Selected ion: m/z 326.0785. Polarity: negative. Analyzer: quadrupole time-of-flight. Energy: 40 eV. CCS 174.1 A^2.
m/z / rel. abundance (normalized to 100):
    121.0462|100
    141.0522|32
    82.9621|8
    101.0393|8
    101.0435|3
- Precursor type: [M-H]-
- Exact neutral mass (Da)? 327.0853
- What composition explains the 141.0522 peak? C8H7F2-
- What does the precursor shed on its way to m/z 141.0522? C6H7N3O2S
- Which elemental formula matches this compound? C14H15F2N3O2S
- What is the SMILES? O=S(=O)(Cc1ccc(C(F)F)cc1)Cc1nc(C2CC2)n[nH]1
